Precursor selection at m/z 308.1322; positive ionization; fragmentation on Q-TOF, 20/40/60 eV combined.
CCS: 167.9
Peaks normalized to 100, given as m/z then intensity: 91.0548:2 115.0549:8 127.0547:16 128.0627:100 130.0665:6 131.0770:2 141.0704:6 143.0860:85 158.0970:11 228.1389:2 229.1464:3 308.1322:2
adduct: [M+H]+
formula: C16H21NO3S
groups: amide; benzene ring
smiles: c12ccccc1C1(CC1)CN(C(=O)C(C)(C)S(C)(=O)=O)C2
